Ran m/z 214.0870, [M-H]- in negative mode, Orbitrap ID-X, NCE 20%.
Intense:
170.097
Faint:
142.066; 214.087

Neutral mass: 215.0946
Neutral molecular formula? C13H13NO2
Identify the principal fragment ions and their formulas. 170.097 C12H12N-
List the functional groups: carboxylic acid; benzene ring; pyridine
Structure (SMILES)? CCc1c(C)nc2ccccc2c1C(=O)O
